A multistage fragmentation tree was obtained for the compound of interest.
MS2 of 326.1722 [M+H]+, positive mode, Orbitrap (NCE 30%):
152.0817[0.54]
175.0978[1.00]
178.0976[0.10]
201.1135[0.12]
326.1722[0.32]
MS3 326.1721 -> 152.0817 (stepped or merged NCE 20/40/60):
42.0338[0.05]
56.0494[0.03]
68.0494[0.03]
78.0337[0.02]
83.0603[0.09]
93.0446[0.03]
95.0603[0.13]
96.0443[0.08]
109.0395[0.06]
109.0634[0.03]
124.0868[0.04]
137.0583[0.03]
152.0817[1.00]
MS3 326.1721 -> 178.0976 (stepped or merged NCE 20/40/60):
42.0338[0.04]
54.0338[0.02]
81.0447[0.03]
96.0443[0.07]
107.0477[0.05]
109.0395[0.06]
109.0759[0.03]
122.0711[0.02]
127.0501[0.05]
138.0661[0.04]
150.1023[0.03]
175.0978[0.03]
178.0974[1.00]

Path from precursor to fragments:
C16H20N7O+ -(C9H10N4)-> C7H10N3O+
C16H20N7O+ -(C7H8N4)-> C9H12N3O+
1. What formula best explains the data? C16H19N7O
2. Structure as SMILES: COc1ccnc(N2CCN(c3nccn4nc(C)cc34)CC2)n1
